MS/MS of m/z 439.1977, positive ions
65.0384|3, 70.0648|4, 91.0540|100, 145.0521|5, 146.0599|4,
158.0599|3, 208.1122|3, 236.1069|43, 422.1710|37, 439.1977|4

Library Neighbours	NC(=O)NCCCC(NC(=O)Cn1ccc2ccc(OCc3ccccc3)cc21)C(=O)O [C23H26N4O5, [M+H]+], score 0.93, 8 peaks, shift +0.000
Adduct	[M+H]+
Formula	C23H26N4O5
Fragments	422.1710 C23H24N3O5+; 236.1069 C16H14NO+; 91.0540 C7H7+
Diagnostic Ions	91.0540 = benzyl/tropylium
Rdbe	13
Smiles	c1(OCc2ccccc2)ccc2c(ccn2CC(=O)NC(CCCNC(N)=O)C(=O)O)c1
Name	EiM08-11065
Instrument	Orbitrap ID-X, MSn scans merged into one pseudo-MS2
Collision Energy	stepped or merged NCE 15/20/40/60
